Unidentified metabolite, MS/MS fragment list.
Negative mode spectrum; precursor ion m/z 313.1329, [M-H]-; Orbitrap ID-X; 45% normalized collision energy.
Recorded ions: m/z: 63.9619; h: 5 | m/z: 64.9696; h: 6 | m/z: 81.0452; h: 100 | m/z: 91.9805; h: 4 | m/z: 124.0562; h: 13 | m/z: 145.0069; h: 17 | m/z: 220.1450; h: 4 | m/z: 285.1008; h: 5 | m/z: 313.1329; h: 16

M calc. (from [M-H]-): 313.1329 + 1.0073 = 314.1402 Da
Neutral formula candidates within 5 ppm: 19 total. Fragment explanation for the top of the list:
C10H20F2N4O5 0.0 ppm, 82%
C13H22N4O3S -3.5 ppm, 100%
C13H19FN4O4 +3.6 ppm, 79%
Since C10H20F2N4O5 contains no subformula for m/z 64.9696, and C13H22N4O3S yields HO2S-, the latter is preferred.
Fragment-based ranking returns C13H22N4O3S; error = -3.5 ppm, RDBE = 5.
Assign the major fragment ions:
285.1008 C11H17N4O3S-, loss of ethylene (C2H4)
145.0069 C4H5N2O2S-, loss of C9H16N2O
81.0452 C4H5N2-, loss of C9H16N2O3S
64.9696 HO2S-, loss of C13H20N4O
63.9619 O2S-, loss of C13H21N4O
Cleavage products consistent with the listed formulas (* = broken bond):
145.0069 *S(=O)(=O)c1cnn(C)c1
81.0452 *c1cnn(C)c1
With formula C13H22N4O3S, the structure that explains the spectrum is Cn1cc(S(=O)(=O)NCC2(N3CCOCC3)CCC2)cn1.
Isomers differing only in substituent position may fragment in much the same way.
